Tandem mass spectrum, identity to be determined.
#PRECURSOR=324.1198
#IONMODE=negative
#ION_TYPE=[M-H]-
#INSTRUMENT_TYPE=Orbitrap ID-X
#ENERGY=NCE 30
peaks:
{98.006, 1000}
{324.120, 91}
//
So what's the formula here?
C15H23N3OS2
Q: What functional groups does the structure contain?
tertiary amine, urea, thioether, piperidine, thiophene
Top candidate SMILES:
O=C(NCC1CCN(C2CCSC2)CC1)Nc1cccs1
